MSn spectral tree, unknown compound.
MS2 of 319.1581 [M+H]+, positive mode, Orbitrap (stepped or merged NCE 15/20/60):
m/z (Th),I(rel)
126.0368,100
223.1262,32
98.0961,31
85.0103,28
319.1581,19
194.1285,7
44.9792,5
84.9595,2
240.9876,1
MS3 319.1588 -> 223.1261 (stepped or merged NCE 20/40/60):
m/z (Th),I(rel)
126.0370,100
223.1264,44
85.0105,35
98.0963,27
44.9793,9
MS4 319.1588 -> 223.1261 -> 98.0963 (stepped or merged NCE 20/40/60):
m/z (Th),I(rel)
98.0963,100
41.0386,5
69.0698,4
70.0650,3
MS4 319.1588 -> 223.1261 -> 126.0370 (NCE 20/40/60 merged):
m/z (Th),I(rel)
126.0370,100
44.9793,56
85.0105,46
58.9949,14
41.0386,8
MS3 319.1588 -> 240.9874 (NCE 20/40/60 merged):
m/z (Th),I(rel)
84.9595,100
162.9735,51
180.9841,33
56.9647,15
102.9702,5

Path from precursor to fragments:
C16H23N4OS+ -(C4H4N2O)-> C12H19N2S+ -(C6H7NS)-> C6H12N+
C16H23N4OS+ -(C4H4N2O)-> C12H19N2S+ -(C6H11N)-> C6H8NS+
Q: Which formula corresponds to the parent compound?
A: C16H22N4OS
Q: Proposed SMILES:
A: Cc1nc(C)c(CN2CCC(COc3cnccn3)CC2)s1
